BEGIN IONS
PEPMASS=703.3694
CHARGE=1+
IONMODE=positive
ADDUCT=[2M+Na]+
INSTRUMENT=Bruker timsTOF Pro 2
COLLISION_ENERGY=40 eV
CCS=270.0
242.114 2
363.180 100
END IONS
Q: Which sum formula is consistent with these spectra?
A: C19H24N4O2
